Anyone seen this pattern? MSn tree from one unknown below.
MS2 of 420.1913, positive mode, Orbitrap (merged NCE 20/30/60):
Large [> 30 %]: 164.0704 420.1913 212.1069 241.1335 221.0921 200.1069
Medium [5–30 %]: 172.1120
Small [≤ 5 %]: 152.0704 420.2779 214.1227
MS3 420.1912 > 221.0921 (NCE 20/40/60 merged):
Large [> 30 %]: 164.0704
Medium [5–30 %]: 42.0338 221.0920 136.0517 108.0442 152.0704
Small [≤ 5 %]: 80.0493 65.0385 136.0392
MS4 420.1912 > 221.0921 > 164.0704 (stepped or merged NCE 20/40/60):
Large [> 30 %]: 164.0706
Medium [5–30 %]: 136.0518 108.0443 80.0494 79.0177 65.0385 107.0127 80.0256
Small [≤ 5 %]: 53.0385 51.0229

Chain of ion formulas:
C24H26N3O4+ -(C13H13NO)-> C11H13N2O3+ -(C2H3NO)-> C9H10NO2+
{"adduct": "[M+H]+", "formula": "C24H25N3O4", "smiles": "C1COc2cc(NC(=O)CN3CCc4[nH]c5c(C)cc(C)cc5c(=O)c4C3)ccc2O1"}
